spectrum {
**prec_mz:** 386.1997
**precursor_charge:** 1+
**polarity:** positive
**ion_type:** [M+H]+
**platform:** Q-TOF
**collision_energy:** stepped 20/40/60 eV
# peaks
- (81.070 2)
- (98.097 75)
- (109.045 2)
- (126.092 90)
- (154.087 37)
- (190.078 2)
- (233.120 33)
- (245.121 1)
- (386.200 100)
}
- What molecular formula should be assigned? C20H24FN5O2
- What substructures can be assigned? amide, lactam, benzene ring, aryl fluoride
- What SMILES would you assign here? O=C1CCCCCN1CC(=O)N1CCn2c(Cc3cccc(F)c3)nnc2C1
